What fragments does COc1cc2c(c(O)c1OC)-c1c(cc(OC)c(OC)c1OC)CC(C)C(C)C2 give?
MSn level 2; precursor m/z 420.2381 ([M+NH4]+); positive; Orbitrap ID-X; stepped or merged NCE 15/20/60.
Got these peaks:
403.2115[1.00]
371.1853[0.09]
340.1668[0.07]
325.1437[0.17]
302.1153[0.14]
301.1077[0.08]
287.0918[0.32]
271.0969[0.18]
269.0811[0.10]
243.0657[0.07]
242.0937[0.13]
241.0863[0.09]
227.0704[0.24]
199.0754[0.07]
180.0883[0.08]
179.0849[0.07]
